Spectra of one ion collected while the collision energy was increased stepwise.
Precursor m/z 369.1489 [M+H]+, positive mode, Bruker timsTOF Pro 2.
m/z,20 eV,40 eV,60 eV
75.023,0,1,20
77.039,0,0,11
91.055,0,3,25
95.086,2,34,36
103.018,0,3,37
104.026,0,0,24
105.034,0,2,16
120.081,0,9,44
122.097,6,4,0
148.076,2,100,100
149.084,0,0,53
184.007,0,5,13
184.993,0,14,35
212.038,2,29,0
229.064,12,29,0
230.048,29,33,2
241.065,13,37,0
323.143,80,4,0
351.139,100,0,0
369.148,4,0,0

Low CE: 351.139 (C17H23N2O4S+) most intense. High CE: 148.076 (C9H10NO+) most intense.
Fragments	351.139 C17H23N2O4S+, 323.143 C16H23N2O3S+, 241.065 C10H13N2O3S+, 229.064 C9H13N2O3S+, 212.038 C9H10NO3S+, 184.007 C7H6NO3S+, 149.084 C9H11NO+, 148.076 C9H10NO+
Formula	C17H24N2O5S
Smiles	CN(C)C(=O)c1cccc(S(=O)(=O)NCC2CCC(C(=O)O)CC2)c1
